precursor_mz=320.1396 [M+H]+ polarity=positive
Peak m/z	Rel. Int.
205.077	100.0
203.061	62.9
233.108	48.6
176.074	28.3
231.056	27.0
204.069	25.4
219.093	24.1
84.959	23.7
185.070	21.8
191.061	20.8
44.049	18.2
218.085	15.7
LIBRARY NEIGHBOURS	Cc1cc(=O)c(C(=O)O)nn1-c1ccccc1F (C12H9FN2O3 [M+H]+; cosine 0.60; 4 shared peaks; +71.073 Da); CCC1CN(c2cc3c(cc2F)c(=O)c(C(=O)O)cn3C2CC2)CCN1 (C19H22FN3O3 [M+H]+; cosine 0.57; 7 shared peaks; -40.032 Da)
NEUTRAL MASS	319.1332
CANDIDATE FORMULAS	C13H22ClF4NO (-0.9 ppm), C9H15F2N9O2 (+2.0 ppm), C13H23Cl2N5 (-2.3 ppm), C16H18FN3O3 (-2.8 ppm), C14H17F4N3O (+4.9 ppm); 23 CHNOPSFCl formulas within 5 ppm
FORMULA	C16H18FN3O3
SMILES	CCn1cc(C(=O)O)c(=O)c2cc(F)c(N3CCNCC3)cc21
NAME	norfloxacin
INSTRUMENT	Orbitrap ID-X
COLLISION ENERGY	60% (normalized)
